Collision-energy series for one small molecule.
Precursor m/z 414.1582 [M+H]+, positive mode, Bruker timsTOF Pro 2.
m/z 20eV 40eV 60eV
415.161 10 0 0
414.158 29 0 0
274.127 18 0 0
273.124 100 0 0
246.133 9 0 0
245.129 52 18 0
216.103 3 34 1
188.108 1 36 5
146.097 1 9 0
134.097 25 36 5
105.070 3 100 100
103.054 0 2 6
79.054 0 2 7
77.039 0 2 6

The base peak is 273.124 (C15H17N2O3+) when the collision energy is low and 105.070 (C8H9+) when it is high.
1. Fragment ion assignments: 273.124 C15H17N2O3+, 245.129 C14H17N2O2+, 216.103 C13H14NO2+, 188.108 C12H14NO+, 134.097 C9H12N+, 105.070 C8H9+
2. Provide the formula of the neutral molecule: C22H24ClN3O3
3. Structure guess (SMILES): Cc1c(Cl)cccc1NC(=O)CNC(=O)C1CC(=O)N(CCc2ccccc2)C1
